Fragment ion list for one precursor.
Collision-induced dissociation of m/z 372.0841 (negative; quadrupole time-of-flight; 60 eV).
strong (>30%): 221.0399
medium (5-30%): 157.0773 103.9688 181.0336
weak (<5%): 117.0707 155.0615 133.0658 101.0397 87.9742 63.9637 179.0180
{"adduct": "[M-H]-", "formula": "C18H16FN3O3S", "smiles": "Cc1ccc(F)cc1-c1nnc(NS(=O)(=O)c2ccc3c(c2)CCC3)o1"}
